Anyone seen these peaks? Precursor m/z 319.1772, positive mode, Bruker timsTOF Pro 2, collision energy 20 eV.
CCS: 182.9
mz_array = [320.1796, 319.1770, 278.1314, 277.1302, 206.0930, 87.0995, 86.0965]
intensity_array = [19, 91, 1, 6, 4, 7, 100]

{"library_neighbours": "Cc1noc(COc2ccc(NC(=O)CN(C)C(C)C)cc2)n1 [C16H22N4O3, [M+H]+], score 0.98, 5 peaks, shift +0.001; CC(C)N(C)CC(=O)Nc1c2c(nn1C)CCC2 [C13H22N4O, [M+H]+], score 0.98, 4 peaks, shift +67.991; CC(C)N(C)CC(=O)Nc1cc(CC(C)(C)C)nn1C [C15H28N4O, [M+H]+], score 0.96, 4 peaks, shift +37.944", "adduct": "[M+H]+", "formula": "C16H22N4O3", "fragments": "277.1302 C13H17N4O3+, 206.0930 C10H12N3O2+, 86.0965 C5H12N+", "neutral_losses": "C3H6 (propene) to 277.1302", "groups": "amide; tertiary amine; benzene ring", "smiles": "Cc1nc(COc2ccc(NC(=O)CN(C)C(C)C)cc2)no1"}
